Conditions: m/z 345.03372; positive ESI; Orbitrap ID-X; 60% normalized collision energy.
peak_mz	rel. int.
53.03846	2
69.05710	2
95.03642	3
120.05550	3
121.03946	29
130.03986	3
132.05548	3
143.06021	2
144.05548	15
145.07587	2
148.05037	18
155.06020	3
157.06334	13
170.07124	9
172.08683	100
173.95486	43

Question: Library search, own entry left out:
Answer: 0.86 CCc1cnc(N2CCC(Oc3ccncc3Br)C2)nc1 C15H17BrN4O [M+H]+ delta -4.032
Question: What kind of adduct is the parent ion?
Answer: [M+H]+
Question: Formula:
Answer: C15H13BrN4O
Question: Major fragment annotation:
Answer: 173.95486 C5H5BrNO+, 172.08683 C10H10N3+, 170.07124 C10H8N3+, 157.06334 C9H7N3+, 155.06020 C10H7N2+, 144.05548 C8H6N3+, 130.03986 C7H4N3+, 120.05550 C6H6N3+
Question: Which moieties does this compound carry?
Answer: nitrile, pyridine, pyrrolidine, aryl bromide
Question: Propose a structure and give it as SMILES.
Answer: N#Cc1cccc(N2CCC(Oc3ccncc3Br)C2)n1
